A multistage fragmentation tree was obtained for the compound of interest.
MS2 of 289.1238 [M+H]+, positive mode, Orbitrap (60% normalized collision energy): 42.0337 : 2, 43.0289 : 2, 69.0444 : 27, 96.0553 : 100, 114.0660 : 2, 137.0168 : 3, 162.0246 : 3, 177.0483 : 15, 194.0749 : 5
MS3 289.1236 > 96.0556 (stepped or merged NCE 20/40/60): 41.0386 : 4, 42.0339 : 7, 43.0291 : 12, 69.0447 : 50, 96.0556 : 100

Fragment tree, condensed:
C13H17N6S+ -(C9H11N3S)-> C4H6N3+
Give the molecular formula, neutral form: C13H16N6S
Structural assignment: CCc1cc2c(NCc3cnn(C)n3)nc(C)nc2s1
